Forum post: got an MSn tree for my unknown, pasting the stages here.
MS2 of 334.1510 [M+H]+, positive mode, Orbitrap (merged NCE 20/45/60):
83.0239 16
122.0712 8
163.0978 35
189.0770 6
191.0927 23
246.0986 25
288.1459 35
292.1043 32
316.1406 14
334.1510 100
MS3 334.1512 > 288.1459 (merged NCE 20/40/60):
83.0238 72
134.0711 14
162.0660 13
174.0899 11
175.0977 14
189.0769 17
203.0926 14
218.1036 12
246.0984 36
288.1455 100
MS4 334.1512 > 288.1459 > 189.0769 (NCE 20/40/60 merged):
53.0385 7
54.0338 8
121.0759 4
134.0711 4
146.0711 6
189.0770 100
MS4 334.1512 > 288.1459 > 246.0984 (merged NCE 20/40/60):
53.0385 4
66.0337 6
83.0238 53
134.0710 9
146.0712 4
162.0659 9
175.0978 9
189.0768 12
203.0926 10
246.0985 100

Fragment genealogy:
C15H20N5O4+ -(CH2O2)-> C14H18N5O2+ -(C3H6)-> C11H12N5O2+
What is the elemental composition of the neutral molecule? C15H19N5O4. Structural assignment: Cc1c(C)n2c3c(=O)n(CC(=O)O)c(=O)n(C)c3nc2n1C(C)C.
